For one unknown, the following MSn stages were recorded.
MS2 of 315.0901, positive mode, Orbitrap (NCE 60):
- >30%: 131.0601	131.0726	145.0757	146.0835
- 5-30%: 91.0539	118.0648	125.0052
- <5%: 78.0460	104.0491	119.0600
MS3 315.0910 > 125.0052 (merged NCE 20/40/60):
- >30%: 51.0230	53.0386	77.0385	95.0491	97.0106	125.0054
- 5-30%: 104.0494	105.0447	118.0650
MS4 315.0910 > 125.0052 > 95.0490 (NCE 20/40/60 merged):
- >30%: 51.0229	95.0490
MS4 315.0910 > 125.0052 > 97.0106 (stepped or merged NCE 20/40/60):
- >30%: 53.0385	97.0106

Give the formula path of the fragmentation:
C15H15N4O2S+ -(C9H10N4O)-> C6H5OS+ -(CO)-> C5H5S+
Ionization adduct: [M+H]+
Neutral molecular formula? C15H14N4O2S
Connectivity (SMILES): Cc1ccc(-n2nnnc2CS(=O)(=O)c2ccccc2)cc1
